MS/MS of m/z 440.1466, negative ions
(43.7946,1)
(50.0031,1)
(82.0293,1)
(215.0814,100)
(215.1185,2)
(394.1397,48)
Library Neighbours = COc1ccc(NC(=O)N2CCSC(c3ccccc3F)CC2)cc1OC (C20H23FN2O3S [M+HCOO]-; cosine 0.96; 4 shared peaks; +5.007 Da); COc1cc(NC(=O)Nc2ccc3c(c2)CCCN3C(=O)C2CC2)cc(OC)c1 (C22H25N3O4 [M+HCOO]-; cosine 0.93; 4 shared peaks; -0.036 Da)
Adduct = [M+HCOO]-
Formula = C21H21N3O5
Fragments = 394.1397 C21H20N3O5-
Neutral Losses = CH2O2 (formic acid from the adduct) to 394.1397
Groups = amide, methoxy, benzene ring
Smiles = c1cc(-n2nc(C(=O)Nc3cc(OC)cc(OC)c3)c(OC)cc2=O)ccc1C
Instrument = Orbitrap ID-X
Collision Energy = 20% (normalized)
